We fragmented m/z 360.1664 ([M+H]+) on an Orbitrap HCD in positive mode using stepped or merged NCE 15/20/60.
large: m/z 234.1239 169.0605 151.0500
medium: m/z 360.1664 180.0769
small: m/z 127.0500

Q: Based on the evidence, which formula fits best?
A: C17H21N5O4
Q: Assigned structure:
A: COc1cnc(OC2CCN(C(=O)c3cc4n(n3)CCCO4)CC2)nc1
Q: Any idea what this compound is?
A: 5-methoxy-2-[(1-{5H,6H,7H-pyrazolo[3,2-b][1,3]oxazine-2-carbonyl}piperidin-4-yl)oxy]pyrimidine
